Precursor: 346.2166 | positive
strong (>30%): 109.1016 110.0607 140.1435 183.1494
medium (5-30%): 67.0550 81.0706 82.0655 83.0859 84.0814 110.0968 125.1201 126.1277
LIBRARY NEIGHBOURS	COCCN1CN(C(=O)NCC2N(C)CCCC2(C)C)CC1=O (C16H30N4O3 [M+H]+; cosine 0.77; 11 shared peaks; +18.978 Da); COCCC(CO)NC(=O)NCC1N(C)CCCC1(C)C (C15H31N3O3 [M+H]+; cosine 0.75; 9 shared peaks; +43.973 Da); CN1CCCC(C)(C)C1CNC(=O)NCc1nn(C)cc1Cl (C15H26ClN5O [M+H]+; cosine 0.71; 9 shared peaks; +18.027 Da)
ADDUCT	[M+H]+
CANDIDATE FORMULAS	C14H25F2N7O (+1.3 ppm), C16H31N3O3S (+2.1 ppm), C18H32ClNO3 (+6.5 ppm); 25 CHNOPSFCl formulas within 10 ppm
FORMULA	C16H31N3O3S
SMILES	CC1CN(C(=O)NCC2N(C)CCCC2(C)C)CCS(=O)(=O)C1
INSTRUMENT	Bruker timsTOF Pro 2
COLLISION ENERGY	60 eV
CCS	177.6
